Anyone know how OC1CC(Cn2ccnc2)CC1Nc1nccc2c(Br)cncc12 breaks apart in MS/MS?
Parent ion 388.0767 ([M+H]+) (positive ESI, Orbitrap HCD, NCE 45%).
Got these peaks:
    67.054 | 8 "C5H7+"
    69.045 | 37 "C3H5N2+"
    79.054 | 41 "C6H7+"
    95.049 | 6 "C6H7O+"
    97.065 | 27 "C6H9O+"
    147.092 | 3 "C9H11N2+"
    223.982 | 100 "C8H7BrN3+"
    235.982 | 23 "C9H7BrN3+"
    259.982 | 5 "C11H7BrN3+"
    273.998 | 4 "C12H9BrN3+"
    302.029 | 38 "C14H13BrN3+"
    320.039 | 41 "C14H15BrN3O+"
